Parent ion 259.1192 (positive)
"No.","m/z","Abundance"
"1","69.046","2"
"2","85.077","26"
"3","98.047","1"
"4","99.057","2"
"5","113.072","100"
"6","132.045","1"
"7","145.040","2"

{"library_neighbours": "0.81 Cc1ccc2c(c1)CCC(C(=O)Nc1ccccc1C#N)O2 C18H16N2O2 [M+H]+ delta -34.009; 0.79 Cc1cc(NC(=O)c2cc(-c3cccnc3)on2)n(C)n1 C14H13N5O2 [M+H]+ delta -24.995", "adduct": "[M+H]+", "neutral_mass": "258.1117", "candidate_formulas": "C13H14N4O2 (+1.0 ppm), C10H18ClF3N2 (+3.3 ppm), C11H19N2O3P (-5.4 ppm); 17 CHNOPSFCl formulas within 10 ppm", "formula": "C13H14N4O2", "smiles": "CN1CCN(c2nc(-c3ccccc3)no2)CC1=O", "instrument": "Bruker timsTOF Pro 2", "collision_energy": "40 eV", "ccs": "162.1"}
